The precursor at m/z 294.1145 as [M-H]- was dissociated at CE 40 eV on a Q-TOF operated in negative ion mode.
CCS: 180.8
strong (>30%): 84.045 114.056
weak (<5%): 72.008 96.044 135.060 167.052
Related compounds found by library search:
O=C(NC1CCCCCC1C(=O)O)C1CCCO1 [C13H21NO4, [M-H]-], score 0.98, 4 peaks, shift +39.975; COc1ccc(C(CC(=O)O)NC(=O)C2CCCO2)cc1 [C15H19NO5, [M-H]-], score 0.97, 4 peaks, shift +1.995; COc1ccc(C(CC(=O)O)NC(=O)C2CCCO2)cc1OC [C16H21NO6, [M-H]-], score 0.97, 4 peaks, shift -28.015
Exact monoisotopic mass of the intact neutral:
295.1220
Composition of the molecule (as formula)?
C15H18FNO4
Peak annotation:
114.056 C5H8NO2-; 96.044 C5H6NO-; 84.045 C4H6NO-; 72.008 C2H2NO2-
Total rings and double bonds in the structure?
7
What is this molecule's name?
2-[(3-fluorophenyl)methyl]-3-[(oxolan-2-yl)formamido]propanoic acid
Top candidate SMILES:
O=C(O)C(CNC(=O)C1CCCO1)Cc1cccc(F)c1
